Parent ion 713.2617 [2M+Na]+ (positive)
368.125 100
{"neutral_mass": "345.1358", "formula": "C14H23N3O5S", "precursor_ion": "C28H46N6NaO10S2+", "fragments": "368.125 C14H23N3NaO5S+", "instrument": "Bruker timsTOF Pro 2", "collision_energy": "20 eV", "ccs": "264.5"}
